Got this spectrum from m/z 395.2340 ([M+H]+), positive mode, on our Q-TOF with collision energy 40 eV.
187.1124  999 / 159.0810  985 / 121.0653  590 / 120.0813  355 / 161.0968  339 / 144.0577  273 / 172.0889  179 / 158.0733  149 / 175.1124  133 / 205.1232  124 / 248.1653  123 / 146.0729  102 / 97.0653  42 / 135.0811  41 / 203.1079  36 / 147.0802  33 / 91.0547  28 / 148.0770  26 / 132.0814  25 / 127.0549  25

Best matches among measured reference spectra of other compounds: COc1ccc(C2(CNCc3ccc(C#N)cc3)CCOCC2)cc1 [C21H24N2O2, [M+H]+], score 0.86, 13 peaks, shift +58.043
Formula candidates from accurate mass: C17H30N8OS (+1.0 ppm), C22H35O4P (-1.5 ppm), C24H30N2O3 (+2.7 ppm), C19H31ClN6O (+4.9 ppm), C14H31ClF4N6 (+8.2 ppm); 53 CHNOPSFCl formulas within 10 ppm
Q: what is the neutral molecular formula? C24H30N2O3
Annotated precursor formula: C24H31N2O3+
Which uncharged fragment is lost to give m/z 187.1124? C11H16N2O2
Anyone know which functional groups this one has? amide, methoxy, secondary amine, benzene ring
Exam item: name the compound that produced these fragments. 1-(2,3-dihydro-1H-indol-1-yl)-2-({[4-(4-methoxyphenyl)oxan-4-yl]methyl}amino)propan-1-one
Top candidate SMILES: COc1ccc(C2(CNC(C)C(=O)N3CCc4ccccc43)CCOCC2)cc1
